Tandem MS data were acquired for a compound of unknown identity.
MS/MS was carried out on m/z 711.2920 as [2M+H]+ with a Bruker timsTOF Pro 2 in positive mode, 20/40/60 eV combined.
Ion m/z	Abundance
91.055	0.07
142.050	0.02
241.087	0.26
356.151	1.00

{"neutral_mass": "355.1420", "precursor_ion": "C40H43N2O10+", "fragments": "356.151 C20H22NO5+, 241.087 C15H13O3+, 91.055 C7H7+", "diagnostic_ions": "91.055 = benzyl/tropylium", "formula": "C20H21NO5", "smiles": "COc1cc(C(=O)N2CCC(C(=O)O)C2)ccc1OCc1ccccc1", "name": "1-[4-(benzyloxy)-3-methoxybenzoyl]pyrrolidine-3-carboxylic acid"}
